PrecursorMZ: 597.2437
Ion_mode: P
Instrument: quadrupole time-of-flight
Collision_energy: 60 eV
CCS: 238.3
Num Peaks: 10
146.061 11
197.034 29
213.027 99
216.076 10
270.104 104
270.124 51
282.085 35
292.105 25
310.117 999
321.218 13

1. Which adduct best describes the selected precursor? [2M+Na]+
2. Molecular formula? C15H17N3O3
3. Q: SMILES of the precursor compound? N(CCO)(C(=O)c1cnc2ccccn2c1=O)C1CCC1
4. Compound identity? N-cyclobutyl-N-(2-hydroxyethyl)-4-oxo-4H-pyrido[1,2-a]pyrimidine-3-carboxamide
